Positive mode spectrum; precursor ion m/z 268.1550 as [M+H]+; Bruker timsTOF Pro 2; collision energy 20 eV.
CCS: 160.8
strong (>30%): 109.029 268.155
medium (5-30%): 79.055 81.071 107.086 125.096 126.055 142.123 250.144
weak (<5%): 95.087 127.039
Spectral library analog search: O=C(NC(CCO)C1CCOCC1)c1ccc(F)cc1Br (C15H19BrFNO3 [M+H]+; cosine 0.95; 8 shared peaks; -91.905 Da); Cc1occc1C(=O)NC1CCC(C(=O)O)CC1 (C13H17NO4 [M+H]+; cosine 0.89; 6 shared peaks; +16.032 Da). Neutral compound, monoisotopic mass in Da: 267.1471. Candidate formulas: C14H21NO4 (+2.5 ppm), C12H23F2NOS (+3.3 ppm), C12H26FNS2 (-5.0 ppm); 12 CHNOPSFCl formulas within 10 ppm. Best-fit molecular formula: C14H21NO4. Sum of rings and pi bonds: 5. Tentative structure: C1(C(CCO)NC(=O)c2ccoc2C)CCOCC1.
